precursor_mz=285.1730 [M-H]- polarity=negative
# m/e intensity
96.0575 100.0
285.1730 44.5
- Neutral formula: C16H22N4O
- Annotate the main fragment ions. 96.0575 C4H6N3-
- Substructures: amide, benzene ring
- Annotated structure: Cc1ccc(NC(=O)CC(C)n2nc(C)nc2C)c(C)c1
- Instrument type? Bruker timsTOF Pro 2
- Collision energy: 20 eV
- Collision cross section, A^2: 178.0
